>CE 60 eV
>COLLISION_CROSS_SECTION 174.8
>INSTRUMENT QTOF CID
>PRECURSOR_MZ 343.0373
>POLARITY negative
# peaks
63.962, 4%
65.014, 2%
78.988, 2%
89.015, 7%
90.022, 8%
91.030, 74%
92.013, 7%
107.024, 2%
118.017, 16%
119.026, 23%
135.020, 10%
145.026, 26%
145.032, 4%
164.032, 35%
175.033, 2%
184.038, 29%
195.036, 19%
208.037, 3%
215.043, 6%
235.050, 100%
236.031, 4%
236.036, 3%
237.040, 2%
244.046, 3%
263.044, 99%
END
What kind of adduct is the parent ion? [M-H]-. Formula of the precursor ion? C14H10F3N2O3S-. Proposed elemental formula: C14H11F3N2O3S. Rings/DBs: 9. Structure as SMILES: CS(=O)(=O)c1ccc(NC(=O)c2ccc(C(F)(F)F)cc2)cn1.
